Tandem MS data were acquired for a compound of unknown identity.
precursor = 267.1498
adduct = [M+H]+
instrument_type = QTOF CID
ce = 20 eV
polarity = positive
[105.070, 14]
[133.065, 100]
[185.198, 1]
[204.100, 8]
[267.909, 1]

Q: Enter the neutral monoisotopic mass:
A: 266.1431
Q: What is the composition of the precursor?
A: C14H20FN2O2+
Q: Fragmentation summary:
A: 204.100 C12H14NO2+, 133.065 C9H9O+, 105.070 C8H9+
Q: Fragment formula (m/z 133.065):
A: C9H9O+
Q: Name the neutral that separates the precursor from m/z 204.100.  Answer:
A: C2H6FN
Q: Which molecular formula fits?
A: C14H19FN2O2
Q: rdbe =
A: 6
Q: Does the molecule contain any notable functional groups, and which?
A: amide, benzene ring
Q: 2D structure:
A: CC(NC(=O)c1cccc(C)c1C)C(=O)NCCF
